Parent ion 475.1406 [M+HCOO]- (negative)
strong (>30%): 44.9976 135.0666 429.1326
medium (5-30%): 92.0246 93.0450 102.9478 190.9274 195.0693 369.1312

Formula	C19H22N6O4S
Smiles	COc1ccc(NC(=O)Cn2nc3nc(N4CCSCC4)ccn3c2=O)cc1OC
Name	N-(3,4-DIMETHOXYPHENYL)-2-[3-OXO-7-(THIOMORPHOLIN-4-YL)-2H,3H-[1,2,4]TRIAZOLO[4,3-A]PYRIMIDIN-2-YL]ACETAMIDE
Instrument	Orbitrap ID-X
Collision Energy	stepped or merged NCE 15/20/60
